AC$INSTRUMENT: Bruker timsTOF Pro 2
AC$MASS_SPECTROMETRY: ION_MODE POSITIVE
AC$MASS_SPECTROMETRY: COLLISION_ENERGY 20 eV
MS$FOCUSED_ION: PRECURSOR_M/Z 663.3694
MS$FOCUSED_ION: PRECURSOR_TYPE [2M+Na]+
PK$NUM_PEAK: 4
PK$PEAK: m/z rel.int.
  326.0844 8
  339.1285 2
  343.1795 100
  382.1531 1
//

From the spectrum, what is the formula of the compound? C18H25FN2O2.
